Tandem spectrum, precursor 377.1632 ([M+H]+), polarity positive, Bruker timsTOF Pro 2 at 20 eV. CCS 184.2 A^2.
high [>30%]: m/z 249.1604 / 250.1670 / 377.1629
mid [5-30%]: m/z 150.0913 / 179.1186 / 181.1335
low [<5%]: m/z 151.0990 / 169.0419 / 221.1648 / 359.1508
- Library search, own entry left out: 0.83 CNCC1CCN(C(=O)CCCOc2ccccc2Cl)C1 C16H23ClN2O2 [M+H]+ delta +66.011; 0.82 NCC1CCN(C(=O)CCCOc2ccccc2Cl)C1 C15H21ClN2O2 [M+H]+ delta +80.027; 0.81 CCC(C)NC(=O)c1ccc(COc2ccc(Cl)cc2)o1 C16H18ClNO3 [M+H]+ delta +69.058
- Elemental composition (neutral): C20H25ClN2O3
- Best-matching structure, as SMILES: COc1c(C)cnc(CN(C)C(=O)C(C)(C)Oc2ccc(Cl)cc2)c1C
